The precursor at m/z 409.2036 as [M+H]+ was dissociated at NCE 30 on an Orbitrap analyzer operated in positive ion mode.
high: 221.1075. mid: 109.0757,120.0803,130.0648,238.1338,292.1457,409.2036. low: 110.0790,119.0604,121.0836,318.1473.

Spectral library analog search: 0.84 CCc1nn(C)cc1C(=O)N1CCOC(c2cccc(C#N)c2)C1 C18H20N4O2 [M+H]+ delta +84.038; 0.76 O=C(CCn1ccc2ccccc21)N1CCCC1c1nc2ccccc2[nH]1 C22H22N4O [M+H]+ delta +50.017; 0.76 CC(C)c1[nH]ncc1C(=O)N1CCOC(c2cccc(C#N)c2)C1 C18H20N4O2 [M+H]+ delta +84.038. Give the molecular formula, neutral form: C26H24N4O. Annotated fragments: 318.1473 C19H18N4O+; 292.1457 C18H18N3O+; 238.1338 C15H16N3+; 221.1075 C15H13N2+; 130.0648 C9H8N+; 120.0803 C8H10N+; 119.0604 C7H7N2+. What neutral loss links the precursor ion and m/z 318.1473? C7H7. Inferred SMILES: O=C(CCn1ccc2ccccc21)NC(Cc1ccccc1)c1nc2ccccc2[nH]1.
